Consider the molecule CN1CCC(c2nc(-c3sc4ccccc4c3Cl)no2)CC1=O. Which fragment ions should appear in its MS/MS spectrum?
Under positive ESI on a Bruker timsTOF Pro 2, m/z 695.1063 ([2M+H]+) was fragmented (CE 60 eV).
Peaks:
84.082 ... 2 C5H10N+, 94.066 ... 3 C6H8N+, 96.045 ... 10 C5H6NO+, 112.076 ... 42 C6H10NO+, 122.059 ... 5, 140.071 ... 100
Collision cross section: 238.8
